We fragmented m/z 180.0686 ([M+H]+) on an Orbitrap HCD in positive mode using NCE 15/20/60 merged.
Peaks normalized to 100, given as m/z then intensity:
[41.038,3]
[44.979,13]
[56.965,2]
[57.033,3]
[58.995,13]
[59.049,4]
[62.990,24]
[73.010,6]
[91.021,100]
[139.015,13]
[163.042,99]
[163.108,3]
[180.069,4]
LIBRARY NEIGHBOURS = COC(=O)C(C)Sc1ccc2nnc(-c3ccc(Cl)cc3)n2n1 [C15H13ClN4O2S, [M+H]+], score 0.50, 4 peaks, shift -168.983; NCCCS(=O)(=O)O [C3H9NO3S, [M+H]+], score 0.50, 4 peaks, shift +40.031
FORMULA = C6H13NO3S
NEUTRAL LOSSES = H3N (ammonia) to 163.042
SMILES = NC(CSCCCO)C(=O)O
NAME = Fudosteine
